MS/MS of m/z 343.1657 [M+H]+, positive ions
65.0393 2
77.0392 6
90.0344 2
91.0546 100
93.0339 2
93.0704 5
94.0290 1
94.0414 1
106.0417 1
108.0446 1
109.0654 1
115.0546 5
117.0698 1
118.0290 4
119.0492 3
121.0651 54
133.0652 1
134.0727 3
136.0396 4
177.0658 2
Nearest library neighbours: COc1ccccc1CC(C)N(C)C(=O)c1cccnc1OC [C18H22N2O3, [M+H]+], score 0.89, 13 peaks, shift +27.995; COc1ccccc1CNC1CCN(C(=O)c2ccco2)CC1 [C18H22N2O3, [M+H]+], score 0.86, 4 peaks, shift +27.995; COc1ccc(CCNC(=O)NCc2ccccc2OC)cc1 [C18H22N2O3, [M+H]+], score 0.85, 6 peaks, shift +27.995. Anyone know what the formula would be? C19H22N2O4. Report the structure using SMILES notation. COc1ccccc1CC(C)N(C)C(=O)c1ccc(C(=O)O)c(C)n1. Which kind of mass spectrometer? Bruker timsTOF Pro 2. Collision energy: 60 eV. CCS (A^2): 174.3.
